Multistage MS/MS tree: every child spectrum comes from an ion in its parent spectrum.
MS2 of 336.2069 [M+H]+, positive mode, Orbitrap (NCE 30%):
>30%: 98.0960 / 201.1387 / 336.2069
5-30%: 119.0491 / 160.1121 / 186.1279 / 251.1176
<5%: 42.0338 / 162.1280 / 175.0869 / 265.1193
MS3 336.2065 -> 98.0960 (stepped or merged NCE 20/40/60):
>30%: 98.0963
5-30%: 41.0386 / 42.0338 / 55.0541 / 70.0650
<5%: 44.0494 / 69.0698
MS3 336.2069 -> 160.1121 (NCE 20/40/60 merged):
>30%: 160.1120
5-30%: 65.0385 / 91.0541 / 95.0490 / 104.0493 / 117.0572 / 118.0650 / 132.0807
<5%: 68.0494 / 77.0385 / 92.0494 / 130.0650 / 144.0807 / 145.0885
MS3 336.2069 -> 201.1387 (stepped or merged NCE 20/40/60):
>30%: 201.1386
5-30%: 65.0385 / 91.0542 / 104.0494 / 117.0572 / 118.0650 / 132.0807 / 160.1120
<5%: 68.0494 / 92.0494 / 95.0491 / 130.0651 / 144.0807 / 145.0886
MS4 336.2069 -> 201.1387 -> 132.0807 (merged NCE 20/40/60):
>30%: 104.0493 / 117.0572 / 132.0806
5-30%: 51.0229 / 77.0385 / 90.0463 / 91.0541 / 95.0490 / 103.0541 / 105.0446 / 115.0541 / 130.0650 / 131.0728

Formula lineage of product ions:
C21H26N3O+ -(C10H12N2O)-> C11H14N+
C21H26N3O+ -(C8H9NO)-> C13H17N2+ -(C4H7N)-> C9H10N+
Formula: C21H25N3O
Smiles: CC(=NNC(=O)c1ccccc1C)c1ccc(N2CCCCC2)cc1
